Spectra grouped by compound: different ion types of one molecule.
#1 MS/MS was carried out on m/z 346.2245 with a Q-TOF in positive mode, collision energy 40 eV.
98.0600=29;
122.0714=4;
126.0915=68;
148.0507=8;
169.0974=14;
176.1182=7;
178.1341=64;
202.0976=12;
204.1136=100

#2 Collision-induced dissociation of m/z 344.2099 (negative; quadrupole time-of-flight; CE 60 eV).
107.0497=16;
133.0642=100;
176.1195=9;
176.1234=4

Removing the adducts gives 345.2172 from 346.2245 as [M+H]+; 345.2172 from 344.2099 as [M-H]-.
Question: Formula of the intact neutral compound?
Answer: C18H27N5O2
Question: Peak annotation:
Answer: from the [M+H]+ precursor, 204.1136 C11H14N3O+; 178.1341 C10H16N3+; 169.0974 C8H13N2O2+; 126.0915 C7H12NO+; 98.0600 C5H8NO+
Question: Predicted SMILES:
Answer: O=C(NCCCN1CCCC1=O)Nc1ccc(N2CCCCC2)nc1
